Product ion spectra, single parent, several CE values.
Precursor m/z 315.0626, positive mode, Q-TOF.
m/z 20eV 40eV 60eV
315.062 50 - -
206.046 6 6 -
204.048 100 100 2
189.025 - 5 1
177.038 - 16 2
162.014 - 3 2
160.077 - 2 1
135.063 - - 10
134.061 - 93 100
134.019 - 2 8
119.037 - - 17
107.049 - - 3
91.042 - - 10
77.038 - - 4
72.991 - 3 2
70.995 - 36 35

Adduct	[M+H]+
Fragments	204.048 C11H10NOS+
Formula	C16H14N2OS2
Smiles	COc1ccc(-c2nc(CSc3ccccn3)cs2)cc1
